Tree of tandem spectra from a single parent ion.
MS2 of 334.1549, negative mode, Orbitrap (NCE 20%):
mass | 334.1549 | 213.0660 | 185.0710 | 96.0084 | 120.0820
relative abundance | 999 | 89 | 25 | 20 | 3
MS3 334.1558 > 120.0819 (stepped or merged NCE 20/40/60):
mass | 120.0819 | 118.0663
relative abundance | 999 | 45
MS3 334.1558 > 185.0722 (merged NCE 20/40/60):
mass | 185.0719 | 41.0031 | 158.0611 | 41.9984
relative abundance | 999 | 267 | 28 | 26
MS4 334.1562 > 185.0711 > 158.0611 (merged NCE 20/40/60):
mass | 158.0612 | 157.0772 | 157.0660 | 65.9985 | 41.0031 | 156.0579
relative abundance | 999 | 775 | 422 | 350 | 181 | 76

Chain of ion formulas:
C20H20N3O2- -(C12H10N2O2)-> C8H10N-
C20H20N3O2- -(C9H11NO)-> C11H9N2O- -(CHN)-> C10H8NO-
1. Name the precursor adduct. [M-H]-
2. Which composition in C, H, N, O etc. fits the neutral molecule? C20H21N3O2
3. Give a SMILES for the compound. c1(NC(=O)Cn2[nH]c(-c3ccc(C)cc3)cc2=O)ccc(C)c(C)c1
4. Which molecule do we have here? N-(3,4-DIMETHYLPHENYL)-2-[3-(4-METHYLPHENYL)-5-OXO-2,5-DIHYDRO-1H-PYRAZOL-1-YL]ACETAMIDE
